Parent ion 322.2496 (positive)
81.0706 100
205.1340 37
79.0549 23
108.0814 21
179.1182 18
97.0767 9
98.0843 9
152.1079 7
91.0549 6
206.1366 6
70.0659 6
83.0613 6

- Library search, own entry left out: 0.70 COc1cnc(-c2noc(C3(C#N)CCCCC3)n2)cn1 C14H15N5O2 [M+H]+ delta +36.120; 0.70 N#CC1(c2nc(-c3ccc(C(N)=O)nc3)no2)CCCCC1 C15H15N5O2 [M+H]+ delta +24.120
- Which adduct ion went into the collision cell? [M+H]+
- Formula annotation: C18H31N3O2
- Groups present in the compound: amide, alcohol, tertiary amine, nitrile, piperazine
- Record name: 1-[4-(2-hydroxy-3,3-dimethylbutyl)piperazine-1-carbonyl]cyclohexane-1-carbonitrile
- Tentative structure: CC(C)(C)C(O)CN1CCN(C(=O)C2(C#N)CCCCC2)CC1
- Instrument: Bruker timsTOF Pro 2
- Collision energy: 60 eV
- Collision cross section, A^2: 188.1
